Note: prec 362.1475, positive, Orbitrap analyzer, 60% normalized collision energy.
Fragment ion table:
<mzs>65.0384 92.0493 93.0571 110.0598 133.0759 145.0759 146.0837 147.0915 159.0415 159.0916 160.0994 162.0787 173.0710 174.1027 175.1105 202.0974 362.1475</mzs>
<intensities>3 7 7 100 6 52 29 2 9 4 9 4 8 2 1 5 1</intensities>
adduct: [M+H]+
neutral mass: 361.1402
fragments: 173.0710 C10H9N2O+; 159.0415 C8H6F3+; 146.0837 C9H10N2+; 145.0759 C9H9N2+; 133.0759 C8H9N2+
formula: C19H18F3N3O
rdbe: 11
name: N,2,7-trimethyl-N-[3-(trifluoromethyl)benzyl]imidazo[1,2-a]pyridine-3-carboxamide
smiles: Cc1ccn2c(C(=O)N(C)Cc3cccc(C(F)(F)F)c3)c(C)nc2c1
